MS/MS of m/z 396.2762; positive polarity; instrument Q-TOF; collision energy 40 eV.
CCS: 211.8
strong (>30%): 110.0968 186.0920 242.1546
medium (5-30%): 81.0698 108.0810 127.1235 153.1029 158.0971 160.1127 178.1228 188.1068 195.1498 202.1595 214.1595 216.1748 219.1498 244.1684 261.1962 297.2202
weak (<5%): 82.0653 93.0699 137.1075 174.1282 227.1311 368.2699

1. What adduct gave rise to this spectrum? [M+H]+
2. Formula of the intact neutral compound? C23H33N5O
3. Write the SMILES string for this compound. C(CC)c1c(C(=O)N2CC3CCC(N)C3C2)nnn1-c1ccc(C(C)(C)C)cc1
